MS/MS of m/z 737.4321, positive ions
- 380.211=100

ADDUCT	[2M+Na]+
FORMULA	C21H28FN3O
PRECURSOR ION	C42H56F2N6NaO2+
INSTRUMENT	Bruker timsTOF Pro 2
COLLISION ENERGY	20 eV
CCS	274.2
